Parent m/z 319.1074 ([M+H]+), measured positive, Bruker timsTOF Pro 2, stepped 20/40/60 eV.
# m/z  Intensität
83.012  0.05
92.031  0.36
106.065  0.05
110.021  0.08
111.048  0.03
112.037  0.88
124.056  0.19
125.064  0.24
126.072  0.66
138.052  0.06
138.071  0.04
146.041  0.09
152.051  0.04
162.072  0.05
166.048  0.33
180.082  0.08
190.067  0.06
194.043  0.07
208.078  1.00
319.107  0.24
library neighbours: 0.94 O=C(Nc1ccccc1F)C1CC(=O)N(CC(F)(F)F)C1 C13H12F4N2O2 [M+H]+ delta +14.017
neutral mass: 318.0991
formula: C14H14F4N2O2
fragments: 208.078 C11H11FNO2+, 166.048 C6H7F3NO+, 126.072 C7H9FN+, 112.037 C3H5F3N+, 92.031 C3H4F2N+
name: N-(2-fluoro-4-methylphenyl)-5-oxo-1-(2,2,2-trifluoroethyl)pyrrolidine-3-carboxamide
smiles: Cc1ccc(NC(=O)C2CC(=O)N(CC(F)(F)F)C2)c(F)c1
